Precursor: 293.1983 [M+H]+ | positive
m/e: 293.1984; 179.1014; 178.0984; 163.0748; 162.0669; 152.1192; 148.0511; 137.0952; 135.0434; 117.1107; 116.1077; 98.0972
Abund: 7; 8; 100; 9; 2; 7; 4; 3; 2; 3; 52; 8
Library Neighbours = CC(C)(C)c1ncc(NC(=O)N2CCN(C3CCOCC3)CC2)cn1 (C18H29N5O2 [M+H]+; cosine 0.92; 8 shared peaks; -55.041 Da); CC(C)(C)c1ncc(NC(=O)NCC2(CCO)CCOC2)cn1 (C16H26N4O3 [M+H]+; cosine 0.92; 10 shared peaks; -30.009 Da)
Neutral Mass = 292.1899
Formula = C15H24N4O2
Fragments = 178.0984 C9H12N3O+; 116.1077 C6H14NO+; 98.0972 C6H12N+
Smiles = CN(CC1(CO)CC1)C(=O)Nc1ccc(C(C)(C)C)nn1
Instrument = Bruker timsTOF Pro 2
Collision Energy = stepped 20/40/60 eV
Ccs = 174.2
